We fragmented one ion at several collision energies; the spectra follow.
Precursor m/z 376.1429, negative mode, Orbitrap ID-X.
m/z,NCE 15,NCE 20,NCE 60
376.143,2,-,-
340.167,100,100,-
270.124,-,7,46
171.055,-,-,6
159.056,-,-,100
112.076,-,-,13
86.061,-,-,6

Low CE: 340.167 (C19H22N3O3-) most intense. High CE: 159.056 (C9H7N2O-) most intense.
Which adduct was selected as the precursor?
[M+Cl]-
For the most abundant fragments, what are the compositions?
340.167 C19H22N3O3-; 270.124 C15H16N3O2-; 159.056 C9H7N2O-; 112.076 C6H10NO-
Molecular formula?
C19H23N3O3
Any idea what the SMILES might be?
[nH]1ccc2c(NC(=O)C3CCCN(C(=O)CCC)C3)cccc2c1=O
